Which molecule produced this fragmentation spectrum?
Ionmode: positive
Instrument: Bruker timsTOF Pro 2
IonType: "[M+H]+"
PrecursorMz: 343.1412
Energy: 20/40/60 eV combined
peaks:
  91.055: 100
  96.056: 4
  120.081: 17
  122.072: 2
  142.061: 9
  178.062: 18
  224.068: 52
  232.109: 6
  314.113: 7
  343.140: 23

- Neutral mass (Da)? 342.1328
- What's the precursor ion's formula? C17H19N4O4+
- Give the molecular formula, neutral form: C17H18N4O4
- Degree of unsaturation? 11
- What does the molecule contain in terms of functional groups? carboxylic acid; amide; lactam; benzene ring; pyrazole
- Please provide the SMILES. O=C(O)Cn1ccc(NC(=O)C2CC(=O)N(Cc3ccccc3)C2)n1
